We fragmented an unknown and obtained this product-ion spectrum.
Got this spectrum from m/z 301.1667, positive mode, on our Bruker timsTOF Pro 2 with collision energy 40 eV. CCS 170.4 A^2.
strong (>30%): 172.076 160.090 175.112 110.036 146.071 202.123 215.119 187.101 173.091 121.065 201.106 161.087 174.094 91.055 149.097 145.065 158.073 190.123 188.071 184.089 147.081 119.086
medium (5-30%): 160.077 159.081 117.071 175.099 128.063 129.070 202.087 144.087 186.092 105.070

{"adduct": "[M+H]+", "neutral_mass": "300.1586", "formula": "C16H20N4O2", "smiles": "c1cc(OC)cc2c1C(C)N(C(=O)c1cn(C)nn1)C(C)C2"}
